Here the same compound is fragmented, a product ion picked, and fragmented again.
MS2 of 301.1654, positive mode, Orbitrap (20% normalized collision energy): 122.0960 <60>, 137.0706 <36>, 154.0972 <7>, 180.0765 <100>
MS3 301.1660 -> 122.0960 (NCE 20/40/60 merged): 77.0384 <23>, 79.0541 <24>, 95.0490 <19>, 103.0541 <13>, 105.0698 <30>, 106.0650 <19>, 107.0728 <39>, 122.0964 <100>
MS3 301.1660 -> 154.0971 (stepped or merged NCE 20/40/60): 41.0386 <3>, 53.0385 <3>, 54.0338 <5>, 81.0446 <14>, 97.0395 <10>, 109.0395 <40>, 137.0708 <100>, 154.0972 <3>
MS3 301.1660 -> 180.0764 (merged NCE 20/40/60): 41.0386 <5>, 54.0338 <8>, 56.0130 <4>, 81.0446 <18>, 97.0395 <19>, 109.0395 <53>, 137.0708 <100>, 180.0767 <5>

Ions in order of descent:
C16H21N4O2+ -(C8H9N3O2)-> C8H12N+
C16H21N4O2+ -(C9H9NO)-> C7H12N3O+
C16H21N4O2+ -(C8H11N)-> C8H10N3O2+
1. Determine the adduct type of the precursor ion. [M+H]+
2. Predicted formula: C16H20N4O2
3. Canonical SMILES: Cc1ccc(NC(=O)NCCCn2ncccc2=O)c(C)c1
